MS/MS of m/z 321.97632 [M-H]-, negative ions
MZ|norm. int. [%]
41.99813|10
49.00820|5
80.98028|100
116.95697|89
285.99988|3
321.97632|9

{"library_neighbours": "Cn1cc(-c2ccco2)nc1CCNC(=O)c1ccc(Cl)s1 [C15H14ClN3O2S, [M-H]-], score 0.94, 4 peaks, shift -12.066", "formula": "C14H10ClNO2S2", "precursor_ion": "C14H9ClNO2S2-", "fragments": "116.95697 C4H2ClS-, 80.98028 C4HS-, 49.00820 C4H-, 41.99813 CNO-", "rdbe": "10", "groups": "amide, furan, thiophene, aryl chloride", "smiles": "O=C(NCc1ccc(-c2ccsc2)o1)c1ccc(Cl)s1", "instrument": "Orbitrap ID-X, MSn scans merged into one pseudo-MS2", "collision_energy": "stepped or merged NCE 20/30/40/60"}
